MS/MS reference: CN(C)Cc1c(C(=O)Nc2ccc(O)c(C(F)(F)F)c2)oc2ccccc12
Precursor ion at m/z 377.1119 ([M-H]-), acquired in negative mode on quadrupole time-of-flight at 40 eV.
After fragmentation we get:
large, > 30 %: 174.092, 182.006, 202.012, 333.062, 357.106 | medium, 5–30 %: 129.035, 175.025, 270.050, 290.057, 293.049, 377.113 | small, ≤ 5 %: 101.041, 261.053, 287.045, 292.040, 312.047
Ion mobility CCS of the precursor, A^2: 195.3
